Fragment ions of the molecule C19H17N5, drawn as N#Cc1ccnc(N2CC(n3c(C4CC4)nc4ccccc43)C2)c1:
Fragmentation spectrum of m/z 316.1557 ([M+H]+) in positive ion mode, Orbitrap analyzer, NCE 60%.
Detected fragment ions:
peaks = [(259.109, 53), (185.108, 42), (169.076, 33), (163.087, 26), (158.071, 152), (157.063, 28), (131.060, 27), (130.040, 31), (121.039, 1000), (105.070, 115), (103.029, 48)]
